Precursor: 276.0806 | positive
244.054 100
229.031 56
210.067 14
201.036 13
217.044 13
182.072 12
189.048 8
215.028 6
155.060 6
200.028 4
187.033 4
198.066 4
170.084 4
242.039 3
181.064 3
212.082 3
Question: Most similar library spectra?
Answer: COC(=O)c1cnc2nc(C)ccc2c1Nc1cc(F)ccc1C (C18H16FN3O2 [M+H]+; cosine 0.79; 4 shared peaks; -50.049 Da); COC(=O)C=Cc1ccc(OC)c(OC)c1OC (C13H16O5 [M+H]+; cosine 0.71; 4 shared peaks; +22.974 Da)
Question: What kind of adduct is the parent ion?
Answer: [M+H]+
Question: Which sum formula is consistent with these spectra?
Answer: C13H13N3O2S
Question: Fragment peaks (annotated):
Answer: 244.054 C12H10N3OS+, 217.044 C11H9N2OS+, 215.028 C11H7N2OS+, 210.067 C12H8N3O+, 200.028 C10H6N3S+, 189.048 C10H9N2S+, 182.072 C11H8N3+, 155.060 C10H7N2+
Question: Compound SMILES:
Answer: C(=NO)c1nc(-c2ccccn2)cc(OC)c1SC
Question: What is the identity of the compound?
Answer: Collismycin A
Question: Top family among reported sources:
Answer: Streptomycetaceae
Question: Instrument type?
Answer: Orbitrap ID-X
Question: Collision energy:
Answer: NCE 60%
